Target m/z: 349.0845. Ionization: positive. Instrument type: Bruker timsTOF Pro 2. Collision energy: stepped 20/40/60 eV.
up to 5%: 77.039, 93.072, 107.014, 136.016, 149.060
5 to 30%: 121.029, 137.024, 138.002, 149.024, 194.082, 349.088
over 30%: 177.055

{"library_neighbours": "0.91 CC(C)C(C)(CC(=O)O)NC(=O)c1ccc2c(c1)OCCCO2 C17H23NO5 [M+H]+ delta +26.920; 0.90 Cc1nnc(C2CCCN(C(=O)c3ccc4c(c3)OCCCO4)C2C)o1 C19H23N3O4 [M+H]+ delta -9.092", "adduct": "[M+H]+", "candidate_formulas": "C16H16N2O5S (-2.2 ppm), C12H17F5N2S2 (+5.4 ppm), C12H26ClO3PS2 (+6.5 ppm), C9H18F2N4O4S2 (+10.0 ppm); 113 CHNOPSFCl formulas within 10 ppm", "formula": "C16H16N2O5S", "precursor_ion": "C16H17N2O5S+", "name": "2-{2-[(3,4-dihydro-2H-1,5-benzodioxepin-7-yl)formamido]ethyl}-1,3-thiazole-4-carboxylic acid", "smiles": "O=C(NCCc1nc(C(=O)O)cs1)c1ccc2c(c1)OCCCO2"}
